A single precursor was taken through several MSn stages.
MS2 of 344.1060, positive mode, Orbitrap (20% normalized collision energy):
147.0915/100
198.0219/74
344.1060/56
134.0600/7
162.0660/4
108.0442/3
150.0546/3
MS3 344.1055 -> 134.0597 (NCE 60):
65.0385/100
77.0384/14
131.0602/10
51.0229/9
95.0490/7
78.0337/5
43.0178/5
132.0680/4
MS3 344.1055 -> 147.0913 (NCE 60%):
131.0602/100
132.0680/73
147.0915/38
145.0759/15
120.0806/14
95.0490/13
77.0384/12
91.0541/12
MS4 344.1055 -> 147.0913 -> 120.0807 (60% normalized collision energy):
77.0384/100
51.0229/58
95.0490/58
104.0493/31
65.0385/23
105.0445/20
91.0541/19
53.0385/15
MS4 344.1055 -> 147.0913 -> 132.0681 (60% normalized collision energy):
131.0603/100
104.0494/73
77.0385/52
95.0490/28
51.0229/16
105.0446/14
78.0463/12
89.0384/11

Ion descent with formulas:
C17H18N3O3S+ -(C9H10N2O2S)-> C8H8NO+
C17H18N3O3S+ -(C8H7NO3S)-> C9H11N2+ -(CHN)-> C8H10N+
C17H18N3O3S+ -(C8H7NO3S)-> C9H11N2+ -(CH3)-> C8H8N2+
adduct: [M+H]+
formula: C17H17N3O3S
smiles: CC(=O)Nc1ccc(S(=O)(=O)n2cnc3cc(C)c(C)cc32)cc1
